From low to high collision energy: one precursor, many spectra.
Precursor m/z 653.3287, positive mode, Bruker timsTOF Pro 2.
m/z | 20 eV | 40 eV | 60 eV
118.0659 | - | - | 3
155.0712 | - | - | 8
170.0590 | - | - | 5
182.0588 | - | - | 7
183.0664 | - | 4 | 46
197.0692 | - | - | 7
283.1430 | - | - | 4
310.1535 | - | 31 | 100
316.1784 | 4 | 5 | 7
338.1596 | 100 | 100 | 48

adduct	[2M+Na]+
fragments	338.1596 C16H21N5NaO2+
formula	C16H21N5O2
smiles	CN(Cc1nnn(CCC2CCCO2)n1)C(=O)c1ccccc1
name	N-methyl-N-({2-[2-(oxolan-2-yl)ethyl]-2H-1,2,3,4-tetrazol-5-yl}methyl)benzamide
